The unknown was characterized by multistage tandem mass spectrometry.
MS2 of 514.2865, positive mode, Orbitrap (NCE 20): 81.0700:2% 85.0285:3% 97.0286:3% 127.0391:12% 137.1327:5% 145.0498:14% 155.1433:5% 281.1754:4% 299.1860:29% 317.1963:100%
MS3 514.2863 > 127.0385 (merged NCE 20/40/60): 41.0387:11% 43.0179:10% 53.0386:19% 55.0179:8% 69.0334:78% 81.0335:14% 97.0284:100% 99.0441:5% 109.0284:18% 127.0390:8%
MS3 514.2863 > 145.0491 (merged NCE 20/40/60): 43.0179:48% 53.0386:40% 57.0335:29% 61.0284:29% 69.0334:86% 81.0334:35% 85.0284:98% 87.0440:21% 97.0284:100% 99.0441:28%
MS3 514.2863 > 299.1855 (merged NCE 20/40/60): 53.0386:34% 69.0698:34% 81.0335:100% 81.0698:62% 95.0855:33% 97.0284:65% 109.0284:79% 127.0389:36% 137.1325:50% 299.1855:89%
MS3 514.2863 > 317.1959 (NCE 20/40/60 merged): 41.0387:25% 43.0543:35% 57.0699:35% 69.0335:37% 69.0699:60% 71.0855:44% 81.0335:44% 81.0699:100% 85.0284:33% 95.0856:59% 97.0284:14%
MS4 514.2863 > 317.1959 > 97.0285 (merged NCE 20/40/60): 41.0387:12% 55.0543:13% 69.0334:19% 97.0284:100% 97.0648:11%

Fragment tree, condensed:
C22H44NO12+ -(C16H37NO9)-> C6H7O3+
C22H44NO12+ -(C16H35NO8)-> C6H9O4+
C22H44NO12+ -(C6H17NO7)-> C16H27O5+
C22H44NO12+ -(C6H15NO6)-> C16H29O6+ -(C11H24O4)-> C5H5O2+
What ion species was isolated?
[M+NH4]+
Formula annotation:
C22H40O12
Compound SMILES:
CC(C)CCCCCCC(=O)OCC1OC(OC2OC(CO)C(O)C(O)C2O)C(O)C(O)C1O
